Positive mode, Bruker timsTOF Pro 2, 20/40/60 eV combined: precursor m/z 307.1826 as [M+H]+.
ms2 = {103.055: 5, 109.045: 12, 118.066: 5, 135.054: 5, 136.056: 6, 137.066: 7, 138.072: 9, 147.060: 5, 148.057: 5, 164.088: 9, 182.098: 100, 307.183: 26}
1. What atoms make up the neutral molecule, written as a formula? C17H23FN2O2
2. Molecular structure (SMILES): O=C(NCCC1CCC1)N1CCOC(c2cccc(F)c2)C1
3. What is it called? N-(2-cyclobutylethyl)-2-(3-fluorophenyl)morpholine-4-carboxamide
